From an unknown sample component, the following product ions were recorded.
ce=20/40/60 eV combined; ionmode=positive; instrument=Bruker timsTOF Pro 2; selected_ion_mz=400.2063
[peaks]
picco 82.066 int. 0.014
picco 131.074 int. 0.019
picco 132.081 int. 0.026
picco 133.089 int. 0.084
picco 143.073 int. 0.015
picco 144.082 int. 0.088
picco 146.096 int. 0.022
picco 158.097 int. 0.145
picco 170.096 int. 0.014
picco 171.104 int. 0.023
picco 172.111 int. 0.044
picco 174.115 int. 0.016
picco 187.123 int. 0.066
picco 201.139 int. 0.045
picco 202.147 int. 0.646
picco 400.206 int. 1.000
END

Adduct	[M+H]+
Formula	C22H29N3O2S
Rdbe	10
Smiles	CN(C)c1cc(S(=O)(=O)N2c3ccc(C)cc3C3CN(C)CCC32)ccc1C
